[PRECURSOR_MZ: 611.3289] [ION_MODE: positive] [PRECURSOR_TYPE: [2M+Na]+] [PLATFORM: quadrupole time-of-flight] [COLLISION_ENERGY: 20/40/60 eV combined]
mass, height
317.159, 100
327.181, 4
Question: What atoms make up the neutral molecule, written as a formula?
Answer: C14H22N4O3
Question: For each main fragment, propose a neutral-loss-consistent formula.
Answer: 317.159 C14H22N4NaO3+
Question: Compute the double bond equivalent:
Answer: 6
Question: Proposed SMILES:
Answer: O=C(COCC1CC1)N1CCCC(O)(Cn2ccnn2)C1
